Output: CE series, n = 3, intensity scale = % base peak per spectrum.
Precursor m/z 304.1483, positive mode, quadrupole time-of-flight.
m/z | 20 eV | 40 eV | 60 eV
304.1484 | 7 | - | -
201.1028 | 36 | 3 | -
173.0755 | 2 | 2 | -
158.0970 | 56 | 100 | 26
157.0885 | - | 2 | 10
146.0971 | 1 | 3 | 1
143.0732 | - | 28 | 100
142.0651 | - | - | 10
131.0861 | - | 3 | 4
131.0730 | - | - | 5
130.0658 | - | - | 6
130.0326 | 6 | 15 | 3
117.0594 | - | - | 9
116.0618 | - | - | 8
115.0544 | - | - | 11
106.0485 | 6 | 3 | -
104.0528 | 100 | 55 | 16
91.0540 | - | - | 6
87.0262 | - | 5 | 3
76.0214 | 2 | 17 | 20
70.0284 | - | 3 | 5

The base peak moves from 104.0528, C4H10NS+, at the lowest energy to 143.0732, C10H9N+, at the highest.
1. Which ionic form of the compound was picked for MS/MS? [M+H]+
2. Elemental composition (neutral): C16H21N3OS
3. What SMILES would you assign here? Cc1cccc2[nH]cc(CCNC(=O)N3CCSCC3)c12
